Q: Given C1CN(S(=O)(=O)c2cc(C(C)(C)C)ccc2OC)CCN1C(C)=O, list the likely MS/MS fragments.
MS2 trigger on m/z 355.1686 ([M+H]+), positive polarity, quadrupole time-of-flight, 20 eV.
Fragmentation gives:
127.0875 25 C6H11N2O+
149.0382 37 C4H9N2O2S+
227.0736 129 C11H15O3S+
299.1068 31 C13H19N2O4S+
313.1585 999 C15H25N2O3S+
315.1560 66
355.1694 497 C17H27N2O4S+
Collision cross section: 187.6
